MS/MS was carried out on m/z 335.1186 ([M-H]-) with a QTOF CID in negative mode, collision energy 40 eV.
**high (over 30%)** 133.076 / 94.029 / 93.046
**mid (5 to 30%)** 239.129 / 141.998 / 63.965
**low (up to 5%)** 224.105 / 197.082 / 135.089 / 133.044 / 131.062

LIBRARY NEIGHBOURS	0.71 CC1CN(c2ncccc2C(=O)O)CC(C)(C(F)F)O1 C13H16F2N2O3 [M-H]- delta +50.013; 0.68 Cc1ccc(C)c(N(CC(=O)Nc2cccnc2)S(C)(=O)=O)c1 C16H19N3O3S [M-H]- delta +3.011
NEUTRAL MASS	336.1256
FORMULA	C15H20N4O3S
SMILES	O=S(=O)(c1ccccn1)N1CC(OC)CC1c1nc(C)c(C)[nH]1
NAME	2-{[(2S,4R)-2-(4,5-dimethyl-1H-imidazol-2-yl)-4-methoxypyrrolidin-1-yl]sulfonyl}pyridine
